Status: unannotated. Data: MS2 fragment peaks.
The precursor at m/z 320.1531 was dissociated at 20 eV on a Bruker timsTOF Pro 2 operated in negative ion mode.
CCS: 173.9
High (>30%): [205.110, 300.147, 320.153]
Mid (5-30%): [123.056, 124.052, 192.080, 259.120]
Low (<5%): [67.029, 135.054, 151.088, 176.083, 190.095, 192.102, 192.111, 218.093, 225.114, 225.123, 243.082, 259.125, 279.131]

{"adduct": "[M-H]-", "formula": "C15H20FN5O2", "smiles": "n1oc(CN2CC(F)CC2CNC(=O)Cn2cccn2)cc1C", "name": "N-{[(2S,4S)-4-fluoro-1-[(3-methyl-1,2-oxazol-5-yl)methyl]pyrrolidin-2-yl]methyl}-2-(1H-pyrazol-1-yl)acetamide"}
